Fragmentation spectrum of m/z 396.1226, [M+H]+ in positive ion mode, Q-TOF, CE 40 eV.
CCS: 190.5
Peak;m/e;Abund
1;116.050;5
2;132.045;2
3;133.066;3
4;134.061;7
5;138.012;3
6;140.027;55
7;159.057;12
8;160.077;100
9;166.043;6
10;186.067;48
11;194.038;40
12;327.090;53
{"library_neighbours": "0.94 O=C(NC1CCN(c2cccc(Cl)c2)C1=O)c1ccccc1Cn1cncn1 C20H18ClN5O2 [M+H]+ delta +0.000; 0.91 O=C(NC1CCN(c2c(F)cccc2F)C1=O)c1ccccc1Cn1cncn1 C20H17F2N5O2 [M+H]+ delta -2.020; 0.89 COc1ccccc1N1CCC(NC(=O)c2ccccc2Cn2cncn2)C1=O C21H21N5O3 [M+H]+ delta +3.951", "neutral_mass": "395.1149", "candidate_formulas": "C20H18ClN5O2 (+1.1 ppm), C17H18FN3O7 (+6.2 ppm), C19H19F2NO6 (-6.9 ppm), C9H21F3N7O3PS (+9.3 ppm); 149 CHNOPSFCl formulas within 10 ppm", "formula": "C20H18ClN5O2", "name": "N-[1-(4-chlorophenyl)-2-oxopyrrolidin-3-yl]-2-[(1H-1,2,4-triazol-1-yl)methyl]benzamide", "smiles": "O=C(NC1CCN(c2ccc(Cl)cc2)C1=O)c1ccccc1Cn1cncn1"}
